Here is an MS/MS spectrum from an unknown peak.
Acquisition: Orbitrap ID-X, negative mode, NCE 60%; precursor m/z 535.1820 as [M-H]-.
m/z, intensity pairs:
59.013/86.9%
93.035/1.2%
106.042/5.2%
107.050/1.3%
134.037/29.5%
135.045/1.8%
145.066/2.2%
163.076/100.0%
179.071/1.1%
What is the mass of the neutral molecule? 536.1894. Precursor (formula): C26H31O12-. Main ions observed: 163.076 C10H11O2-; 134.037 C8H6O2-; 106.042 C7H6O-; 59.013 C2H3O2-. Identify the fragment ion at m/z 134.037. C8H6O2-. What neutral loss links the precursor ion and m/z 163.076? C16H20O10. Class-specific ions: 59.013 = acetate or sugar cross-ring ion. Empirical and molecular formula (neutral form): C26H32O12. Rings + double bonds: 11. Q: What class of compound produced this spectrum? Organooxygen compounds / Carbohydrates and carbohydrate conjugates. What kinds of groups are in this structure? ester, phenol, alcohol, glycoside, benzene ring. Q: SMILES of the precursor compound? CC(=O)OC(C)C(O)(Cc1ccc(O)cc1)C(=O)OCc1ccc(OC2OC(CO)C(O)C(O)C2O)cc1.
